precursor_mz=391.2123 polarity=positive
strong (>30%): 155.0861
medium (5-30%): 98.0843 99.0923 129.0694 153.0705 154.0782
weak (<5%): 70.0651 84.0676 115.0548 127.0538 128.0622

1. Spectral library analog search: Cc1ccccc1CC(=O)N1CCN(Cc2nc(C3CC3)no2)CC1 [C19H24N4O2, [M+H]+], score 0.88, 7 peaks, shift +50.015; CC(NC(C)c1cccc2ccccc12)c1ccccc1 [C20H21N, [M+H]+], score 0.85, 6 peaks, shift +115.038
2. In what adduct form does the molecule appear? [M+H]+
3. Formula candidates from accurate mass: C23H26N4O2 (-1.4 ppm), C14H28FN8O2P (-1.7 ppm), C19H34O6S (-6.6 ppm), C10H28ClFN10O3 (+8.2 ppm), C18H32FN2O4P (-8.6 ppm); 73 CHNOPSFCl formulas within 10 ppm
4. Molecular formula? C23H26N4O2
5. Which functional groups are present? amide, tertiary amine, benzene ring, piperazine
6. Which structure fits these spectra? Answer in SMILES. CC(C(=O)N1CCN(C)C(c2nc(C3CC3)no2)C1)c1ccc2ccccc2c1
7. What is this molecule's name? 1-[3-(3-cyclopropyl-1,2,4-oxadiazol-5-yl)-4-methylpiperazin-1-yl]-2-(naphthalen-2-yl)propan-1-one
8. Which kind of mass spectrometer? Bruker timsTOF Pro 2
9. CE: 60 eV
10. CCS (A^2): 197.5
